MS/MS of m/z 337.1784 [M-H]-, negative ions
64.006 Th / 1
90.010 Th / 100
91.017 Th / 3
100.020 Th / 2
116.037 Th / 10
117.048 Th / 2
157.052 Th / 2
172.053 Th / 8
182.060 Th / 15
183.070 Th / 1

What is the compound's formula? C18H22N6O. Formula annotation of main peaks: 90.010 C4N3-. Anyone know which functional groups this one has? amide; tertiary amine; nitrile; benzene ring; piperidine; pyrazole. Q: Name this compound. 4-(5-amino-4-cyano-1H-pyrazol-1-yl)-N-[2-(piperidin-1-yl)ethyl]benzamide. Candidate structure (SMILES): N#Cc1cnn(-c2ccc(C(=O)NCCN3CCCCC3)cc2)c1N. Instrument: Bruker timsTOF Pro 2. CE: 60 eV. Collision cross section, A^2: 197.3.
